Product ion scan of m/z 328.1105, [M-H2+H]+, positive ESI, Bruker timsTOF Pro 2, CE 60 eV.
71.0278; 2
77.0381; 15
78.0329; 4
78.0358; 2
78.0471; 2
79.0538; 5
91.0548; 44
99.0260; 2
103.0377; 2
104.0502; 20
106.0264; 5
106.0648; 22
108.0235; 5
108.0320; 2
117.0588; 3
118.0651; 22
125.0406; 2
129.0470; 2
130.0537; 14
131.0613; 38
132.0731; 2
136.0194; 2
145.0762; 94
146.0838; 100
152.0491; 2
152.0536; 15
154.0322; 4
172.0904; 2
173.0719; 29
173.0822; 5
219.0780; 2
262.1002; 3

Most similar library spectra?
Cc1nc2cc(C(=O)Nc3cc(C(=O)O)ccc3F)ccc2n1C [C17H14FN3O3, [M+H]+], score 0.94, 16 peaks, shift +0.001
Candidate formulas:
C17H19N3O2S (-2.8 ppm), C15H24NO3PS (-7.8 ppm), C16H24ClNO2S (-8.4 ppm), C11H21F2N3O4S (-9.8 ppm); 54 CHNOPSFCl formulas within 10 ppm
Which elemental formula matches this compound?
C17H19N3O2S
What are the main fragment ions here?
146.0838 C9H10N2+, 145.0762 C9H9N2+, 91.0548 C7H7+
Proposed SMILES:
C(NC(=O)CN1CCc2sccc2C1)(C(N)=O)c1ccccc1
